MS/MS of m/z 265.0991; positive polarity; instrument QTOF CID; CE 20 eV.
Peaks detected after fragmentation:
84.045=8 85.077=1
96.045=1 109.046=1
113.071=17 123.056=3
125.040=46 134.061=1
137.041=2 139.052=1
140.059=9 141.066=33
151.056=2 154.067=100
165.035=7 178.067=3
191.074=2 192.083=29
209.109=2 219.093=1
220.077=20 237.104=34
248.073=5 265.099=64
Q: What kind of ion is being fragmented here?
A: [M+H]+
Q: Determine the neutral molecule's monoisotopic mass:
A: 264.0910
Q: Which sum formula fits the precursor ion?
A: C13H14FN2O3+
Q: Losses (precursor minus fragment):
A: CO (carbon monoxide) to 237.104, CH3NO (formamide (or NH3 + CO)) to 220.077
Q: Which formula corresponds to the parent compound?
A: C13H13FN2O3
Q: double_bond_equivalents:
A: 8
Q: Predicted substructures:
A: lactam, phenol, benzene ring, piperazine, aryl fluoride
Q: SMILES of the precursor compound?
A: O=C1NC2(CC2)C(=O)NC1Cc1ccc(O)c(F)c1
Q: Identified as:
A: 6-[(3-fluoro-4-hydroxyphenyl)methyl]-4,7-diazaspiro[2.5]octane-5,8-dione
